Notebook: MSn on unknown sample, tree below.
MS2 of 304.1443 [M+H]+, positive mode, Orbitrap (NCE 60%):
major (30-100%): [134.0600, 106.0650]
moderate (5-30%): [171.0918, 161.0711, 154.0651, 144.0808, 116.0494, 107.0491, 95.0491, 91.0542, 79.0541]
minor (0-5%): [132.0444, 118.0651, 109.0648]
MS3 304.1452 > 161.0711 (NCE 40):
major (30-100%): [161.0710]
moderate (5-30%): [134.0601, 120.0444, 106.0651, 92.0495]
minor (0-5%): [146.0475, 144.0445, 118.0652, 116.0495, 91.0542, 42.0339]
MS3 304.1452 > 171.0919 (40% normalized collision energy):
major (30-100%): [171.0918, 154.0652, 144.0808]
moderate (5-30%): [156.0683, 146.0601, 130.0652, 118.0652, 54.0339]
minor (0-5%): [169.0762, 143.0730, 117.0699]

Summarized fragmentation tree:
C19H18N3O+ -(C10H9N)-> C9H9N2O+
C19H18N3O+ -(C8H7NO)-> C11H11N2+
{"formula": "C19H17N3O", "class": "Organoheterocyclic compounds > Indoles and derivatives > Pyridoindoles", "smiles": "CN1c2ccccc2C(=O)N2CCc3c([nH]c4ccccc34)C21", "name": "Evodiamine", "main_family": "Rutaceae"}
